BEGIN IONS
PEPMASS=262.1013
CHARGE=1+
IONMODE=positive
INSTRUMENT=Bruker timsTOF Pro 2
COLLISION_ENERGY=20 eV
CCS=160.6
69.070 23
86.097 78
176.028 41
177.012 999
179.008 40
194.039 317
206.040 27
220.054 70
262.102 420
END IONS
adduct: [M+H]+
formula: C13H15N3OS
smiles: s1cccc1-c1cc(C(=O)NC(C)C2CC2)[nH]n1
name: N-(1-cyclopropylethyl)-3-(thiophen-2-yl)-1H-pyrazole-5-carboxamide
